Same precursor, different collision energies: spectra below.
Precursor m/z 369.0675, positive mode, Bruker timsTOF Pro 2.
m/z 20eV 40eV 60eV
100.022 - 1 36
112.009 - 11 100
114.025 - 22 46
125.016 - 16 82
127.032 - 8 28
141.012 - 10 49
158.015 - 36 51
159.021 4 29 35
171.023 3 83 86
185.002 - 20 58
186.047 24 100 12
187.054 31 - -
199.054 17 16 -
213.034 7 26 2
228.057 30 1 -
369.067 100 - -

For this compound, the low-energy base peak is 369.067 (C16H18ClN2O4S+) and the high-energy base peak is 112.009 (C4H4N2S+).
adduct	[M+H]+
fragments	185.002 C6H5N2O3S+; 141.012 C5H5N2OS+; 127.032 C5H7N2S+; 125.016 C7H6Cl+; 114.025 C4H6N2S+; 112.009 C4H4N2S+; 100.022 C4H6NS+
formula	C16H17ClN2O4S
smiles	O=C(COc1ccc(Cl)cc1C)Nc1nc(C)c(C(=O)OCC)s1
